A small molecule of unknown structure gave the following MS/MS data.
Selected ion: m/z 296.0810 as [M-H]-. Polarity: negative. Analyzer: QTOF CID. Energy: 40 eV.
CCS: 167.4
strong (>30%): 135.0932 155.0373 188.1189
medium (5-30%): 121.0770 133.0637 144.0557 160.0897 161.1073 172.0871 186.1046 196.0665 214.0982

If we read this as [M-H]-, the neutral should be 296.0810 + 1.0073 = 297.0883 Da.
Mass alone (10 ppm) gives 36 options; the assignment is C13H16ClN3O3, error +0.9 ppm, RDBE 7.
Peak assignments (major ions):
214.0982 C12H12N3O-, loss of CH3ClO2
196.0665 C9H11ClN3-, loss of C4H4O3
188.1189 C11H14N3-, loss of C2HClO3
186.1046 C11H12N3-, loss of C2H3ClO3
172.0871 C10H10N3-, loss of C3H5ClO3
155.0373 C7H8ClN2-, loss of C6H7NO3
144.0557 C8H6N3-, loss of C5H9ClO3
121.0770 C7H9N2-, loss of C6H6ClNO3
The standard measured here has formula C13H16ClN3O3 and structure CC(C)c1ncc(Cl)c(C(=O)N2CCCC2C(=O)O)n1.
